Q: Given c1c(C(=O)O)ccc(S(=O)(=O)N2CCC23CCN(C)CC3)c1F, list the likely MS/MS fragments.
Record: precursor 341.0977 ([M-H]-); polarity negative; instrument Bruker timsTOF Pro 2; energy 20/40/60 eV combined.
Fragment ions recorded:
{picco 94.022: 23 "C6H3F-"; picco 157.984: 25 "C6H3FO2S-"; picco 186.003: 8 "C7H5FNO2S-"; picco 203.087: 2 "C8H15N2O2S-"; picco 297.108: 100 "C14H18FN2O2S-"; picco 341.098: 32 "C15H18FN2O4S-"}
Ion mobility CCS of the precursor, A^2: 195.3
